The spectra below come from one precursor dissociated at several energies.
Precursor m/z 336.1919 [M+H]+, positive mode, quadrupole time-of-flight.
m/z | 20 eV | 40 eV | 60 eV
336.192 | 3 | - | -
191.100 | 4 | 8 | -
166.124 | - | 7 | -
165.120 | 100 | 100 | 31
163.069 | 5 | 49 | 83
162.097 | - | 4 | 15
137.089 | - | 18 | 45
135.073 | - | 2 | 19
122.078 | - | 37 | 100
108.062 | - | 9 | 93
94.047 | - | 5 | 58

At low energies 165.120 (C7H15F2N2+) dominates the spectrum; 122.078 (C5H10F2N+) does so at high energies.
Formula	C15H27F2N3OS
Smiles	CCSC1CCC(NC(=O)N2CCCN(CC(F)F)CC2)C1
